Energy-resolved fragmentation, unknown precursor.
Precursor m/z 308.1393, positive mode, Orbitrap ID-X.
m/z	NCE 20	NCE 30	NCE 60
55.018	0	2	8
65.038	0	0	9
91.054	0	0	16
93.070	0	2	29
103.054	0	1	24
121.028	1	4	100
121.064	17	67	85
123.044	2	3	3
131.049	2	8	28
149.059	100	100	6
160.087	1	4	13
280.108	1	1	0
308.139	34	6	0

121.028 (C7H5O2+) becomes the base peak at high energy, while 149.059 (C9H9O2+) holds that role at low energy.
Ionized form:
[M+H]+
Which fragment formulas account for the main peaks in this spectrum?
160.087 C9H10N3+, 149.059 C9H9O2+, 131.049 C9H7O+, 121.064 C8H9O+, 121.028 C7H5O2+, 103.054 C8H7+, 93.070 C7H9+, 91.054 C7H7+
Chemical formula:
C18H17N3O2
Resolved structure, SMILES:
CCOc1ccccc1C(=O)Nc1ccc(-c2ccn[nH]2)cc1
Compound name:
2-ethoxy-N-[4-(1H-pyrazol-3-yl)phenyl]benzamide
